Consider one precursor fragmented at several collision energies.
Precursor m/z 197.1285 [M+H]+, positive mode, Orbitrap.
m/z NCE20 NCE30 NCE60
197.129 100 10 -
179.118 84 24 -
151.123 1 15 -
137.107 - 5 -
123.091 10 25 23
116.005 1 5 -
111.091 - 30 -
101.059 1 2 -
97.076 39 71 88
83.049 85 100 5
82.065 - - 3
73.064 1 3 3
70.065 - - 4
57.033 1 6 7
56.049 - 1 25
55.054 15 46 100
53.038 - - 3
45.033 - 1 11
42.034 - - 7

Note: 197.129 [C10H17N2O2+] is the top peak at low CE, replaced by 55.054 [C4H7+] once the energy is high.
FRAGMENTS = 179.118 C10H15N2O+; 151.123 C9H15N2+; 123.091 C7H11N2+; 111.091 C6H11N2+; 97.076 C5H9N2+; 83.049 C5H7O+; 55.054 C4H7+; 45.033 C2H5O+
FORMULA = C10H16N2O2
SMILES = Cc1cc(C)n(C(C)C(C)C(=O)O)n1
